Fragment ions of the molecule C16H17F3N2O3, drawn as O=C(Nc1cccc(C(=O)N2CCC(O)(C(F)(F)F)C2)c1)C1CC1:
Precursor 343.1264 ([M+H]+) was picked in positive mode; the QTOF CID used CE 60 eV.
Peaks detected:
m/z | 相対強度 | 帰属
:--- | :--- | :---
188.0706 | 24 | C11H10NO2+
160.0758 | 25 | C10H10NO+
132.0808 | 15 | C9H10N+
132.0442 | 15 | C8H6NO+
130.0646 | 12 | C9H8N+
120.0448 | 31 | C7H6NO+
117.0575 | 38 | C8H7N+
116.0308 | 11 | C5H4F2N+
115.0548 | 21 | 
109.0266 | 20 | C4H4F3+
92.0498 | 100 | C6H6N+
91.0360 | 35 | C4H5F2+
90.0344 | 23 | 
89.0202 | 14 | C4H3F2+
75.0232 | 18 | C6H3+
69.0340 | 52 | C4H5O+
